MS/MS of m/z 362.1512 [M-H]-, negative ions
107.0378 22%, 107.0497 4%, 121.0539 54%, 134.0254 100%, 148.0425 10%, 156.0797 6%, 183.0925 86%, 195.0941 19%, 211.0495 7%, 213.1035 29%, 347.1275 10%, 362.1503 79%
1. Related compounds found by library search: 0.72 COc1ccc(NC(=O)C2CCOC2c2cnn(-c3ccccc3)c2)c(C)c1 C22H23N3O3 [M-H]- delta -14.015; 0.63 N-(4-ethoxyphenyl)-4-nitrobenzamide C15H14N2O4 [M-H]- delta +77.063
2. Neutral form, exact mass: 363.1583
3. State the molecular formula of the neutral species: C21H21N3O3
4. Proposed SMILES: Cc1cc(NC(=O)C2CCOC2c2cnn(-c3ccccc3)c2)ccc1O
5. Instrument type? Bruker timsTOF Pro 2
6. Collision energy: 40 eV
7. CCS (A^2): 204.7
